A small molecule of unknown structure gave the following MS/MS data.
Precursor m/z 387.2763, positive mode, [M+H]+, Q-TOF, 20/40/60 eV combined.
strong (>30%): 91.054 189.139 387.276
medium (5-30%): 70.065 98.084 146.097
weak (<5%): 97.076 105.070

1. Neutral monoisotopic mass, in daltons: 386.2682
2. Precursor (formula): C22H35N4O2+
3. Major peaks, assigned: 189.139 C12H17N2+; 146.097 C10H12N+; 98.084 C5H10N2+; 91.054 C7H7+; 70.065 C4H8N+
4. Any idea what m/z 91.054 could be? C7H7+
5. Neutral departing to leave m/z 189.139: C10H18N2O2
6. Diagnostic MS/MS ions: 91.054 = benzyl/tropylium
7. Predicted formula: C22H34N4O2
8. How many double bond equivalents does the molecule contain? 8
9. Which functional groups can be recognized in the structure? amide, tertiary amine, benzene ring, piperidine, piperazine
10. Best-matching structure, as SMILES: C1CCN(C(=O)CN2CCN(Cc3ccccc3)CC2)C(CC(=O)NCC)C1
